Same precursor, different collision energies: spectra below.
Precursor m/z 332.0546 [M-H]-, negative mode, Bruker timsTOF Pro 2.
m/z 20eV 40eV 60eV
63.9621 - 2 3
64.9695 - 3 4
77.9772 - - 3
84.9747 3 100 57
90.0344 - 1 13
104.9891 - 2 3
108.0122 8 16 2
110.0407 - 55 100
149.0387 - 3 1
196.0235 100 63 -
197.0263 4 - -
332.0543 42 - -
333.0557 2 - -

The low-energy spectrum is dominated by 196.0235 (C9H7FNOS-), the high-energy spectrum by 110.0407 (C6H5FN-).
Exercise: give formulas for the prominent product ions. 196.0235 C9H7FNOS-, 110.0407 C6H5FN-, 108.0122 C2H6NO2S-, 90.0344 C6H4N-, 84.9747 C3HOS-. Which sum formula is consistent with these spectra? C12H16FN3O3S2. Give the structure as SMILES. CN(C)S(=O)(=O)N1CSCC1C(=O)Nc1cccc(F)c1.
